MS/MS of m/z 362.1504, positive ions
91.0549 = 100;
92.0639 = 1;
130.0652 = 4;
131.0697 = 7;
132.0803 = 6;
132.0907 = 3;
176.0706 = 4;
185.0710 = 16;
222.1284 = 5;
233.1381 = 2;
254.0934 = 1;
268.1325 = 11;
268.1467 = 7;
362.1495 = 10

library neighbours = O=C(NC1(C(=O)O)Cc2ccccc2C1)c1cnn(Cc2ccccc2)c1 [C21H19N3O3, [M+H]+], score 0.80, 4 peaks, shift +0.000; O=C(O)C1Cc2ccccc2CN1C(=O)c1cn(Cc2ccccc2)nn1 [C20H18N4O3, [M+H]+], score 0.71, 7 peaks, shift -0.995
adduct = [M+H]+
formula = C21H19N3O3
groups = carboxylic acid; amide; benzene ring; pyrazole
smiles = O=C(O)C1Cc2ccccc2CN1C(=O)c1cnn(Cc2ccccc2)c1
name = 2-(1-benzyl-1H-pyrazole-4-carbonyl)-1,2,3,4-tetrahydroisoquinoline-3-carboxylic acid
instrument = Bruker timsTOF Pro 2
collision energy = 20/40/60 eV combined
ccs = 259.0
